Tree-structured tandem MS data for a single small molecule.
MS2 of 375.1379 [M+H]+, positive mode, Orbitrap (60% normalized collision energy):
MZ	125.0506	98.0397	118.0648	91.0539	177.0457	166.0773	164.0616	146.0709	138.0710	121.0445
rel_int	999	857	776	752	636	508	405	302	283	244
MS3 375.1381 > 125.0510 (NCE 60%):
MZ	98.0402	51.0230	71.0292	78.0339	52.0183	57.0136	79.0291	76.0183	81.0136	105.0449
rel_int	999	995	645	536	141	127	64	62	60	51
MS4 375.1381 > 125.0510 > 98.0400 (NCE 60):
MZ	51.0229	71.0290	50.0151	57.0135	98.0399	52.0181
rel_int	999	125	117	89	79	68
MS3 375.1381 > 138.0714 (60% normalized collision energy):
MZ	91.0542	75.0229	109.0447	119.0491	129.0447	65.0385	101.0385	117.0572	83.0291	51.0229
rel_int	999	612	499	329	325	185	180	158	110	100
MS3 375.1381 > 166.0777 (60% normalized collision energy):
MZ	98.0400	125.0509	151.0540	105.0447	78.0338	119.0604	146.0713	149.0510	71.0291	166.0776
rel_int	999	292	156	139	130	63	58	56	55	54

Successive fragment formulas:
C17H17F2N6O2+ -(C11H11FN4O2)-> C6H6FN2+ -(CHN)-> C5H5FN+
C17H17F2N6O2+ -(C9H8FN5O2)-> C8H9FN+
Formula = C17H16F2N6O2
Smiles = Cc1nnnn1-c1cc(NC(=O)NCC(O)c2ccc(F)cc2)ccc1F
